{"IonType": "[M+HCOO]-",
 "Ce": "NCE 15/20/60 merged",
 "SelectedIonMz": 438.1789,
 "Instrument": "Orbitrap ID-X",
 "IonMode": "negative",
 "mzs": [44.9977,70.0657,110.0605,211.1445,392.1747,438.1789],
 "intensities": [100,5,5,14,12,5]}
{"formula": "C20H28ClN3O3", "groups": "amide; urea; benzene ring; aryl chloride", "smiles": "CC(=O)N1CCN(C(=O)NCCc2ccc(Cl)cc2)CCC12CCOCC2"}
